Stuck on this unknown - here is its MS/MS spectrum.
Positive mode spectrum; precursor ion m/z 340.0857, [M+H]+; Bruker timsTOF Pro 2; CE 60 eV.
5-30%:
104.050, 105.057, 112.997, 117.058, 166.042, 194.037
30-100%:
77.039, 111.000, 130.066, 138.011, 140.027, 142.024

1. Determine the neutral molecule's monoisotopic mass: 339.0775
2. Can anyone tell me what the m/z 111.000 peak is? C6H4Cl+
3. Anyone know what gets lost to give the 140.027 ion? C11H8N2O2
4. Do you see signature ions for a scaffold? 77.039 = phenyl
5. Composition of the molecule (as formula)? C18H14ClN3O2
6. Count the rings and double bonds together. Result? 13
7. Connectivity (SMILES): O=C1CC(c2nc(-c3ccccc3)no2)CN1c1ccccc1Cl
8. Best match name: 1-(2-chlorophenyl)-4-(3-phenyl-1,2,4-oxadiazol-5-yl)pyrrolidin-2-one
